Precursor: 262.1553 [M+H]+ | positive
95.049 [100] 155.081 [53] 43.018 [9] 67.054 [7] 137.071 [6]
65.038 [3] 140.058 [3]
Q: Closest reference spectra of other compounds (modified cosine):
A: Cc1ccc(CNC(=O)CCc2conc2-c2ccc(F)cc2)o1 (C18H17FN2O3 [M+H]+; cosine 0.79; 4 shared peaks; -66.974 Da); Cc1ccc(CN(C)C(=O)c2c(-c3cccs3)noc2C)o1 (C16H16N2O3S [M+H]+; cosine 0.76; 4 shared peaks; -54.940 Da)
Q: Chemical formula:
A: C14H19N3O2
Q: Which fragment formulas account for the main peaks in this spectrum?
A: 95.049 C6H7O+, 67.054 C5H7+, 43.018 C2H3O+
Q: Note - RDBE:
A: 7
Q: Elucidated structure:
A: Cc1ccc(CN(C)C(=O)c2cc(C(C)C)[nH]n2)o1
Q: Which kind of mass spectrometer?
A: Orbitrap ID-X
Q: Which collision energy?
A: NCE 60
